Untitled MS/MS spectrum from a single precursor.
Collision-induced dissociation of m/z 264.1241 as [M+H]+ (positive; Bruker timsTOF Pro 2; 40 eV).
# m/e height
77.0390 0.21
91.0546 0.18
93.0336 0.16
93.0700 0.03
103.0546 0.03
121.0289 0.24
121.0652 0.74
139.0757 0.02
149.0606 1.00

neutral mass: 263.1158
precursor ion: C14H18NO4+
fragments: 149.0606 C9H9O2+, 121.0652 C8H9O+, 121.0289 C7H5O2+
diagnostic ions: 77.0390 = phenyl
formula: C14H17NO4
rdbe: 7
groups: carboxylic acid, amide, benzene ring, pyrrolidine
smiles: CCOc1cccc(C(=O)N2CCC(C(=O)O)C2)c1
